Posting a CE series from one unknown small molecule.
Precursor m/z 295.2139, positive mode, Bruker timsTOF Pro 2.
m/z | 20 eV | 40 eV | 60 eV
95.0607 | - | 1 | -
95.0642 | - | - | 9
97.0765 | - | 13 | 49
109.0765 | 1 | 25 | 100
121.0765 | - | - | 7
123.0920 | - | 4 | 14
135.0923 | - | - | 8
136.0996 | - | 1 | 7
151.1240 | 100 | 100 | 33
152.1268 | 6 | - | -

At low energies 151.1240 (C9H15N2+) dominates the spectrum; 109.0765 (C6H9N2+) does so at high energies.
1. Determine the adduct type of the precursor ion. [M+H]+
2. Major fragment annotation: 151.1240 C9H15N2+, 123.0920 C7H11N2+, 109.0765 C6H9N2+, 97.0765 C5H9N2+
3. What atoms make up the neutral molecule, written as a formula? C15H26N4O2
4. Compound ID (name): 3-(2-{[(3-tert-butyl-1-methyl-1H-pyrazol-4-yl)methyl](methyl)amino}ethyl)-1,3-oxazolidin-2-one
5. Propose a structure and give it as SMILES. CN(CCN1CCOC1=O)Cc1cn(C)nc1C(C)(C)C
